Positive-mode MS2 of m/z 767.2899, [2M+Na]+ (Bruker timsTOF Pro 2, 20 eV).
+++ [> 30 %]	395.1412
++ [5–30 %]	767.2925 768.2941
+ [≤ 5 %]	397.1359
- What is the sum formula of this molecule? C20H24N2O3S
- In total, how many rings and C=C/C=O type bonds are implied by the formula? 10
